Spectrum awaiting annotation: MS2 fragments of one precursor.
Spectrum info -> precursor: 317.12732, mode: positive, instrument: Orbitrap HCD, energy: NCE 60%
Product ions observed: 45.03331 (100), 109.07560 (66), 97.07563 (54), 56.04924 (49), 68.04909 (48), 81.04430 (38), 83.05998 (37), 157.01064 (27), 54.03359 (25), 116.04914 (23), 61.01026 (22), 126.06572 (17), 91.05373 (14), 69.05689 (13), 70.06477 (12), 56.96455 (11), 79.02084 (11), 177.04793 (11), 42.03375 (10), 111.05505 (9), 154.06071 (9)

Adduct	[M+H]+
Neutral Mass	316.1205
Precursor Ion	C12H21N4O4S+
Fragments	109.07560 C6H9N2+, 97.07563 C5H9N2+, 83.05998 C4H7N2+, 81.04430 C4H5N2+, 68.04909 C4H6N+, 56.04924 C3H6N+, 54.03359 C3H4N+, 45.03331 C2H5O+
Formula	C12H20N4O4S
Rdbe	5
Smiles	COCC(=O)N1CCN(S(=O)(=O)c2c(C)cnn2C)CC1
